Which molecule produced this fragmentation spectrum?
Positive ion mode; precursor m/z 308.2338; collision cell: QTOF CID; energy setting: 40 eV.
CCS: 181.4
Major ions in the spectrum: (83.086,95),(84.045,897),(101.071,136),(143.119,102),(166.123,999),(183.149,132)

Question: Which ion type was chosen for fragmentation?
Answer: [M+H]+
Question: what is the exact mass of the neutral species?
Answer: 307.2260
Question: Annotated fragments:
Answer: 183.149 C10H19N2O+, 166.123 C10H16NO+, 143.119 C7H15N2O+, 101.071 C4H9N2O+, 84.045 C4H6NO+, 83.086 C6H11+
Question: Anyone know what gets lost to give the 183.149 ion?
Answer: C7H11NO
Question: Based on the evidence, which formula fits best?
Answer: C17H29N3O2
Question: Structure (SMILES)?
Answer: O=C(NC1CCCCC1)NC1CC(=O)N(C2CCCCC2)C1
Question: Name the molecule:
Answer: 1-cyclohexyl-3-(1-cyclohexyl-5-oxopyrrolidin-3-yl)urea
